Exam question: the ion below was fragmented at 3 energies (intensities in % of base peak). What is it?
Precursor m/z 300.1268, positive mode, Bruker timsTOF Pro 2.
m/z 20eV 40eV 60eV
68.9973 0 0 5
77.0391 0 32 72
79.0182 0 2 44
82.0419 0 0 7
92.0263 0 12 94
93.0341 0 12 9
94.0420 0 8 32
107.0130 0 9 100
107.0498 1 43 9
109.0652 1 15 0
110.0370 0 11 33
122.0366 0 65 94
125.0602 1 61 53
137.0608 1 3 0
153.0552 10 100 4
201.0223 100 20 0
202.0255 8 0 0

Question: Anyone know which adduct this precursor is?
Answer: [M+H]+
Question: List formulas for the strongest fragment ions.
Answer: 201.0223 C8H9O4S+; 125.0602 C7H9O2+; 122.0366 C7H6O2+; 109.0652 C7H9O+; 107.0498 C7H7O+; 94.0420 C6H6O+; 93.0341 C6H5O+; 92.0263 C6H4O+
Question: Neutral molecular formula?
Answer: C14H21NO4S
Question: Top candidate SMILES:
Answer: COc1ccc(S(=O)(=O)NC2CCCCC2)c(OC)c1
